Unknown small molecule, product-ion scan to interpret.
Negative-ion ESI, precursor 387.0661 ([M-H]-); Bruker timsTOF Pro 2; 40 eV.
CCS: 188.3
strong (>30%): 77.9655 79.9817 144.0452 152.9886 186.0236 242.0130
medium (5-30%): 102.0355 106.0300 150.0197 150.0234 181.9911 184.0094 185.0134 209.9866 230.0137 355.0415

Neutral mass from [M-H]-: 387.0661 + 1.0073 = 388.0734 Da.
206 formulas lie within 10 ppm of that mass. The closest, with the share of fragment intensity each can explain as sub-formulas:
C11H16N8O4S2 -0.6 ppm, 100%
C18H16N2O6S +1.2 ppm, 100%
C15H17FN2O7S -1.7 ppm, 100%
C11H16N8O4S2 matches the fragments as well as C18H16N2O6S; still, the formula is C18H16N2O6S (+1.2 ppm, RDBE 12).
Top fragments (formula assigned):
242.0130 C9H8NO5S-, loss of C9H7NO
186.0236 C7H8NO3S-, loss of C11H7NO3
144.0452 C9H6NO-, loss of C9H9NO5S
79.9817 H2NO2S-, loss of C18H13NO4
77.9655 NO2S-, loss of C18H15NO4
Each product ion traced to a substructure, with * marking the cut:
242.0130 *COC(=O)c1ccc(OC)c(S(N)(=O)=O)c1
186.0236 *c1ccc(OC)c(S(N)(=O)=O)c1
144.0452 *c1ncc(-c2ccccc2)o1
79.9817 *S(N)(=O)=O
Identification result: (5-phenyl-1,3-oxazol-2-yl)methyl 4-methoxy-3-sulfamoylbenzoate (C18H16N2O6S) with SMILES COc1ccc(C(=O)OCc2ncc(-c3ccccc3)o2)cc1S(N)(=O)=O.
